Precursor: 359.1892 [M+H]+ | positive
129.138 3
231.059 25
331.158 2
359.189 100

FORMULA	C19H26N4OS
PRECURSOR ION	C19H27N4OS+
FRAGMENTS	231.059 C12H11N2OS+; 129.138 C7H17N2+
GROUPS	amide, tertiary amine, pyridine, piperazine, pyrrolidine, thiophene
SMILES	CC(C)N1CCN(C2CCN(C(=O)c3nccc4ccsc34)C2)CC1
INSTRUMENT	Orbitrap ID-X
COLLISION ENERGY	NCE 20%
